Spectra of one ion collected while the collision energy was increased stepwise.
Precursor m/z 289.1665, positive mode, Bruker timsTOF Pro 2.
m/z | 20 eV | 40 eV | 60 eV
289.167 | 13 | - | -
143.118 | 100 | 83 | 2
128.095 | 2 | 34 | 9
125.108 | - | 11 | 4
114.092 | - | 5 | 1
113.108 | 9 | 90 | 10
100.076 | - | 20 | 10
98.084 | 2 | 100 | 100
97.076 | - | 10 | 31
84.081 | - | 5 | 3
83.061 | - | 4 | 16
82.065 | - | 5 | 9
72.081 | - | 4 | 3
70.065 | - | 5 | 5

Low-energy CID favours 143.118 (C7H15N2O+), whereas high-energy CID favours 98.084 (C5H10N2+).
Which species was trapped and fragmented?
[M+H]+
Label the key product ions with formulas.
143.118 C7H15N2O+; 128.095 C6H12N2O+; 125.108 C7H13N2+; 113.108 C6H13N2+; 100.076 C5H10NO+; 98.084 C5H10N2+; 97.076 C5H9N2+; 83.061 C4H7N2+
What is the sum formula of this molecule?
C15H20N4O2
Top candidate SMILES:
OCCC1CN(Cc2nc(-c3ccccc3)no2)CCN1
